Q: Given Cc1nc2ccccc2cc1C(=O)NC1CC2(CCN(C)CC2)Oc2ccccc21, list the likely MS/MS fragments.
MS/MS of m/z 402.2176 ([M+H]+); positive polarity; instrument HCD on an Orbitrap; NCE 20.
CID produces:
high, over 30%: 216.139 [C14H18NO+] | mid, 5 to 30%: 44.050 [C2H6N+]	112.112 [C7H14N+]	170.060 [C11H8NO+]	402.218 [C25H28N3O2+] | low, up to 5%: 172.076 [C11H10NO+]	187.087 [C11H11N2O+]	291.113 [C18H15N2O2+]
